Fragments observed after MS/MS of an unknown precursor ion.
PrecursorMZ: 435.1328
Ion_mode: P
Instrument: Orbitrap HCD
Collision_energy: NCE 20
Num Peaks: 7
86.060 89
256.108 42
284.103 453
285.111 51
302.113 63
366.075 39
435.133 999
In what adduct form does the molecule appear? [M+H]+. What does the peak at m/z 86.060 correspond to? C4H8NO+. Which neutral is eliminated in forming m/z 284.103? C4H9NO3S. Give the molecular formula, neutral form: C19H22N4O6S. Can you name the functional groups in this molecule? lactam; methoxy; sulfonamide; benzene ring; morpholine; pyrazole. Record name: 3-[4-METHOXY-3-(MORPHOLINE-4-SULFONYL)PHENYL]-2-METHYL-4H,5H,6H,7H,8H-PYRAZOLO[1,5-A][1,3]DIAZEPINE-5,8-DIONE. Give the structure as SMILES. c1(-c2ccc(OC)c(S(=O)(=O)N3CCOCC3)c2)c(C)nn2c1NC(=O)CCC2=O.
